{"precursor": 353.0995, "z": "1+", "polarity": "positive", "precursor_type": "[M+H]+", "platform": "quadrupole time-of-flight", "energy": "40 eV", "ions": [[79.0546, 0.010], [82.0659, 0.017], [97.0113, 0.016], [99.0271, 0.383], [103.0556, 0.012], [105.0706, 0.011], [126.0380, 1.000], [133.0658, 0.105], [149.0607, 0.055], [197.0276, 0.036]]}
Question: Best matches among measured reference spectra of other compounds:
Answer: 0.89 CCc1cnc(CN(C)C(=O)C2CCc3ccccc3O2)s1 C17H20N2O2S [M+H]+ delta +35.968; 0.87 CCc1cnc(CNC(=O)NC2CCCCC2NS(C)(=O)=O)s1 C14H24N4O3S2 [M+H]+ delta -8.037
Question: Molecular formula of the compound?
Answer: C16H20N2O3S2
Question: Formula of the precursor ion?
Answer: C16H21N2O3S2+
Question: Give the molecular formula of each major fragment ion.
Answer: 197.0276 C9H9O3S+, 133.0658 C9H9O+, 126.0380 C6H8NS+
Question: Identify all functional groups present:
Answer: sulfonamide; benzene ring; thiazole
Question: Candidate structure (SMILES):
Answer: CCc1cnc(CN(C)S(=O)(=O)c2ccc3c(c2)CC(C)O3)s1
Question: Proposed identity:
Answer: N-[(5-ethyl-1,3-thiazol-2-yl)methyl]-N,2-dimethyl-2,3-dihydro-1-benzofuran-5-sulfonamide
